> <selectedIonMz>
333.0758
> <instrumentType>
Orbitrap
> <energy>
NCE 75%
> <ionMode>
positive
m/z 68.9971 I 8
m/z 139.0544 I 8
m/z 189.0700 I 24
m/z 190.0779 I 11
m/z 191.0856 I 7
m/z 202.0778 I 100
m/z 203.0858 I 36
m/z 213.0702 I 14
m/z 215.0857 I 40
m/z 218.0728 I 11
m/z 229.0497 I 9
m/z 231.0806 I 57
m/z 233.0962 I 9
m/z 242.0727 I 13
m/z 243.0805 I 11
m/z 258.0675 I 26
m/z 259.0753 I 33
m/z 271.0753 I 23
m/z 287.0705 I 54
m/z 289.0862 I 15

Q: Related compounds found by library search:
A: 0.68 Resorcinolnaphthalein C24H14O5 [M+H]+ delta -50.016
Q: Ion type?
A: [M+H]+
Q: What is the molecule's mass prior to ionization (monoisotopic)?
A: 332.0685
Q: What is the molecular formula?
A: C20H12O5
Q: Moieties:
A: lactone; phenol; benzene ring
Q: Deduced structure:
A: O=C1OC2(c3ccc(O)cc3Oc3cc(O)ccc32)c2ccccc21
Q: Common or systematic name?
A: fluorescein
